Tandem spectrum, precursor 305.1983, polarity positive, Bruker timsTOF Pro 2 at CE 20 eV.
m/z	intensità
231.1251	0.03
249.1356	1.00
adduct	[M+H]+
formula	C16H24N4O2
precursor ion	C16H25N4O2+
fragments	249.1356 C12H17N4O2+, 231.1251 C12H15N4O+
neutral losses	C4H8 (butene) to 249.1356
rdbe	7
smiles	Cc1cnoc1C(=O)Nc1cc(C(C)(C)C)nn1C(C)(C)C
